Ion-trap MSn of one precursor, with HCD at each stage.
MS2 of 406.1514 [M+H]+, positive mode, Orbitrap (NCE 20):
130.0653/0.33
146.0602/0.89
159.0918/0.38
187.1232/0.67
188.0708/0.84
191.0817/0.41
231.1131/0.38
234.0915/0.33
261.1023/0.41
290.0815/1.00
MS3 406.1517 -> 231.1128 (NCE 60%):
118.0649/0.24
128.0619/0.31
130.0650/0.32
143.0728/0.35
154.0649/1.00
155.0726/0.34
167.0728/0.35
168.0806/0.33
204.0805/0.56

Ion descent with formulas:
C21H20N5O4+ -(C8H5N3O2)-> C13H15N2O2+
Molecular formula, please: C21H19N5O4
Predicted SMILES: O=C(NC(Cc1c[nH]c2ccccc12)C(=O)O)C(C)n1nnc2ccccc2c1=O
